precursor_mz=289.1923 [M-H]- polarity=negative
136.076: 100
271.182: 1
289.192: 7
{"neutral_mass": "290.1994", "candidate_formulas": "C17H26N2O2 (+0.5 ppm), C10H26N8S (-1.9 ppm), C14H27FN2O3 (-3.4 ppm), C12H27ClN6 (+3.5 ppm)", "formula": "C17H26N2O2", "smiles": "CCc1ccc(O)c(NC(=O)CC(C)C2CCCNC2)c1", "instrument": "Orbitrap ID-X", "collision_energy": "NCE 30%"}
